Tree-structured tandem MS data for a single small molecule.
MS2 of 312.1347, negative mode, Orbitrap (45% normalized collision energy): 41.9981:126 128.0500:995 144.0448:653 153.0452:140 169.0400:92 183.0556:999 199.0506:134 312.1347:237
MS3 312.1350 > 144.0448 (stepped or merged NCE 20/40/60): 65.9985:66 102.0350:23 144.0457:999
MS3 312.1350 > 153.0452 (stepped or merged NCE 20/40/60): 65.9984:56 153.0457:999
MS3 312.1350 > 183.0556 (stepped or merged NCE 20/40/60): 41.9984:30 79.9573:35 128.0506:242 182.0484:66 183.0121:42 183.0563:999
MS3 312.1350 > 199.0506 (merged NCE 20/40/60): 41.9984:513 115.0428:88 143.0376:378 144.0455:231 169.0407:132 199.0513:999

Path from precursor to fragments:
C17H18N3O3- -(C8H12N2O2)-> C9H6NO-
C17H18N3O3- -(C7H13NO3)-> C10H5N2-
C17H18N3O3- -(C6H11NO2)-> C11H7N2O-
C17H18N3O3- -(C6H11NO)-> C11H7N2O2-
{"adduct": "[M-H]-", "formula": "C17H19N3O3", "name": "4-hydroxy-N-[2-(3-methylpyrrolidin-1-yl)-2-oxoethyl]quinoline-3-carboxamide", "smiles": "CC1CCN(C(=O)CNC(=O)c2c[nH]c3ccccc3c2=O)C1"}
